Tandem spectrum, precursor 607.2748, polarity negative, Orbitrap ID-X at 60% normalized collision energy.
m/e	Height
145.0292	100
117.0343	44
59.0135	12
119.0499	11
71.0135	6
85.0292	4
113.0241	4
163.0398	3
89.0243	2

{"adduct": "[M-H]-", "neutral_mass": "608.2833", "formula": "C31H44O12", "precursor_ion": "C31H43O12-", "fragments": "145.0292 C9H5O2-, 117.0343 C8H5O-, 59.0135 C2H3O2-", "diagnostic_ions": "163.0398 = coumarate; 113.0241 = hexuronic-acid or hexose ring fragment; 59.0135 = acetate or sugar cross-ring ion", "name": "ligurobustoside C", "smiles": "CC(C)=CCCC(C)=CCOC1OC(CO)C(OC(=O)C=Cc2ccc(O)cc2)C(OC2OC(C)C(O)C(O)C2O)C1O", "main_family": "Oleaceae"}
